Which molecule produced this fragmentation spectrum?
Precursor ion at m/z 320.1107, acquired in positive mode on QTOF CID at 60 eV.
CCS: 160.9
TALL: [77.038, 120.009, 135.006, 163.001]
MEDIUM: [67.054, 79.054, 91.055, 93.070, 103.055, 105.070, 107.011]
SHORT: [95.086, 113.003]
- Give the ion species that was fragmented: [M+H]+
- Determine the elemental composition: C14H16F3NO4
- Write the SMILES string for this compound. O=C(NC1CC(O)C12CCOCC2)c1ccoc1C(F)(F)F
